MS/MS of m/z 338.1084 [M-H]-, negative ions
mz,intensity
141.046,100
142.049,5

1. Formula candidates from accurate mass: C17H17N5OS (+0.9 ppm), C10H21ClF3N3O4 (-4.7 ppm), C19H18ClN3O (+5.4 ppm); 65 CHNOPSFCl formulas within 10 ppm
2. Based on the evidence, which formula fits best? C17H17N5OS
3. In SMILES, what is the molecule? CCn1nccc1CCSc1nnc(-c2c[nH]c3ccccc23)o1
4. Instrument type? Bruker timsTOF Pro 2
5. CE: 20 eV
6. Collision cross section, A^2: 180.1
